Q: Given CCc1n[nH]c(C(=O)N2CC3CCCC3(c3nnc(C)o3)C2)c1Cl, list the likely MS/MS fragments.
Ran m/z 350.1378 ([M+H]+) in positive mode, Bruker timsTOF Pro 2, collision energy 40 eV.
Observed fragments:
#ProductMz	height %
110.0967	3
135.0446	3
151.0870	7
152.1190	3
157.0170	100
165.1032	9
194.1295	51
Collision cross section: 181.7
